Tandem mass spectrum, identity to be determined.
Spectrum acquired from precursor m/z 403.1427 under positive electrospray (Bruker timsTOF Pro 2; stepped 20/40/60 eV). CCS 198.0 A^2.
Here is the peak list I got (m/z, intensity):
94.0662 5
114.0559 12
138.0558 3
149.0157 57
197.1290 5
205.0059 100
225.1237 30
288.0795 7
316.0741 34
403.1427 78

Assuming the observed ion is [M+H]+, M is 403.1427 - 1.0073 = 402.1354 Da.
10 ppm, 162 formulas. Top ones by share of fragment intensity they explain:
C14H23ClN8O2S +0.3 ppm, 100%
C21H23ClN2O4 +2.0 ppm, 100%
C20H23N2O5P +2.4 ppm, 100%
Fragment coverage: C21H23ClN2O4 equals C20H23N2O5P. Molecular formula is C21H23ClN2O4 (+2.0 ppm, RDBE 11).
My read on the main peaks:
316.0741 C17H15ClNO3+, loss of morpholine (C4H9NO)
288.0795 C16H15ClNO2+, loss of C5H9NO2
225.1237 C11H17N2O3+, loss of C10H7ClO
205.0059 C11H6ClO2+, loss of C10H18N2O2
149.0157 C9H6Cl+, loss of C12H18N2O4
114.0559 C5H8NO2+, loss of C16H16ClNO2
94.0662 C6H8N+, loss of C15H16ClNO4
In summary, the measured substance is O=C(c1ccc(-c2ccccc2Cl)o1)N1CCCC(C(=O)N2CCOCC2)C1, of composition C21H23ClN2O4.
